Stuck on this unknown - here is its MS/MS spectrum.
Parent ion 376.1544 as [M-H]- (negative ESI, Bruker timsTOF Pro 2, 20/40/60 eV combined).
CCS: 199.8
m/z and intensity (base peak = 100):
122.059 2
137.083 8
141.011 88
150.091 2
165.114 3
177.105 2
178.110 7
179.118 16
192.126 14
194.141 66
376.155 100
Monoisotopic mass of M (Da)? 377.1619
Looking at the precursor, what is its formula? C18H23ClN5O2-
What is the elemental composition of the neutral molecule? C18H24ClN5O2
Total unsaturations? 9
Which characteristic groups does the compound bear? amide; benzene ring; piperidine; aryl chloride
Give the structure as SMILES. Cc1cc(Cl)ccc1OCC(=O)N1CCC(c2nc(N(C)C)n[nH]2)CC1
